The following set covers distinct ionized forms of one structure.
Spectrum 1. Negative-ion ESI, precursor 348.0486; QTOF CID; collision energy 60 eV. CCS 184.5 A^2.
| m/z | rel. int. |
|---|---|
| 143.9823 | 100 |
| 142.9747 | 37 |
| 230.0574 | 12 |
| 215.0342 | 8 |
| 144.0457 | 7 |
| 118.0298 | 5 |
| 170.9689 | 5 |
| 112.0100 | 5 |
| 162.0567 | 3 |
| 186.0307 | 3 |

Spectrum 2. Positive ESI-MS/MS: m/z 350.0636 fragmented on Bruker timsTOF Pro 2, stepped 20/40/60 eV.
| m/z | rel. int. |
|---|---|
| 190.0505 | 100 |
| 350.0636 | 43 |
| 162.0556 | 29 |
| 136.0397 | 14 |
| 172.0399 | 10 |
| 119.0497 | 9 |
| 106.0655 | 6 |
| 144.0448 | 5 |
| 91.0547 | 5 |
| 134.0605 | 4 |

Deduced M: 349.0559 from 348.0486 as [M-H]-, 349.0563 from 350.0636 as [M+H]+.
{"formula": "C15H15N3O3S2", "fragments": "from the [M+H]+ precursor, 190.0505 C10H8NO3+, 172.0399 C10H6NO2+, 162.0556 C9H8NO2+, 136.0397 C7H6NO2+, 119.0497 C8H7O+", "smiles": "CSc1sc(NC(=O)c2cccc3c2OC(C)C(=O)N3)nc1C"}
